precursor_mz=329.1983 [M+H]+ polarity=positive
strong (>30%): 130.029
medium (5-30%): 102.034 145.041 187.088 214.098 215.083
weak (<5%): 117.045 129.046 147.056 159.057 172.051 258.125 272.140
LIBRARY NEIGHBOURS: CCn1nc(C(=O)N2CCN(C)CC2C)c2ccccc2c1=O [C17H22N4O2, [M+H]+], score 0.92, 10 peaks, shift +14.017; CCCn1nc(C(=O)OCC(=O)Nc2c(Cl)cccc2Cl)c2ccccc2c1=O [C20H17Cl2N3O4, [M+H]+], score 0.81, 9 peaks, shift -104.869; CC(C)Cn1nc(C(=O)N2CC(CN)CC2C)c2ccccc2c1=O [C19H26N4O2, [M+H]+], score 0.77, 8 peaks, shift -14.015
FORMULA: C18H24N4O2
SMILES: CCCn1nc(C(=O)N2CCN(C)CC2C)c2ccccc2c1=O
NAME: 4-(2,4-dimethylpiperazine-1-carbonyl)-2-propyl-1,2-dihydrophthalazin-1-one
INSTRUMENT: Bruker timsTOF Pro 2
COLLISION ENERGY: 40 eV
CCS: 178.2
